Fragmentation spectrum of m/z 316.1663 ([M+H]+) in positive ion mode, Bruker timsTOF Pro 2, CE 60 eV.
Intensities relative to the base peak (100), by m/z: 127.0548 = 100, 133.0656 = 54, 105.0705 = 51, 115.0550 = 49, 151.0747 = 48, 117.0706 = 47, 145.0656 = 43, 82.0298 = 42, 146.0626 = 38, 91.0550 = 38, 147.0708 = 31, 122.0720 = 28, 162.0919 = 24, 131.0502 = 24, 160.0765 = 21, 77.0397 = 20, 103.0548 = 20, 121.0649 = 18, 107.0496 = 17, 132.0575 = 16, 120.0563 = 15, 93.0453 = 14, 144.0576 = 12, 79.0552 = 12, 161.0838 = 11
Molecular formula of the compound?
C17H21N3O3
2D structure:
c12cc(O)ccc1CCN(c1cc(OC)nc(COC)n1)CC2
